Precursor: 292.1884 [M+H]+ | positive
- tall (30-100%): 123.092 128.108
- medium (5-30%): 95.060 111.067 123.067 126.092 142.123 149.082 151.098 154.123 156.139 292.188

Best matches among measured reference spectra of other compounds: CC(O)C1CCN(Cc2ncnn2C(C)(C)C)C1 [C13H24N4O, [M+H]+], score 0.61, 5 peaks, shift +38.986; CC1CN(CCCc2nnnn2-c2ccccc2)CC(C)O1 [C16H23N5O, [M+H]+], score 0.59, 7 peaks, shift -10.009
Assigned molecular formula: C13H21N7O
For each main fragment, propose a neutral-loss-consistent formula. 156.139 C9H18NO+, 154.123 C9H16NO+, 142.123 C8H16NO+, 128.108 C7H14NO+, 126.092 C7H12NO+, 123.092 C7H11N2+
Write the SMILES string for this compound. CC1CN(CCCNc2ccc3nnnn3n2)CC(C)O1
Instrument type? Bruker timsTOF Pro 2
Which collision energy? 20 eV
CCS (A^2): 163.5
